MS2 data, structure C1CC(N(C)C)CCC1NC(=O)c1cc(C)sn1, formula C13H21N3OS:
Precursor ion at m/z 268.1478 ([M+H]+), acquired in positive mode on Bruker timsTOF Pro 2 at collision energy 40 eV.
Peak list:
# Strong (> 30 %)
126.002 [C5H4NOS+]
# Medium (5–30 %)
79.055 [C6H7+], 81.071 [C6H9+], 98.007 [C4H4NS+], 143.028 [C5H7N2OS+]
# Weak (≤ 5 %)
77.039 [C6H5+], 125.018 [C5H5N2S+]
CCS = 173.1
